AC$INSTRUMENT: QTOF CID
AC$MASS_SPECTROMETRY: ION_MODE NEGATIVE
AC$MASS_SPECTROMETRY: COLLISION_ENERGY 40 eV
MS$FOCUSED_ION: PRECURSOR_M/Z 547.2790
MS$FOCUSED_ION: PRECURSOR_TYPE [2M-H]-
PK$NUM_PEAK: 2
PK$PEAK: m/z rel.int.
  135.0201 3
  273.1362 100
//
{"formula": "C14H18N4O2", "fragments": "273.1362 C14H17N4O2-; 135.0201 C6H3N2O2-", "smiles": "Cn1cc(C(=O)Nc2ccncc2O)c(C(C)(C)C)n1", "name": "3-tert-butyl-N-(3-hydroxypyridin-4-yl)-1-methyl-1H-pyrazole-4-carboxamide"}
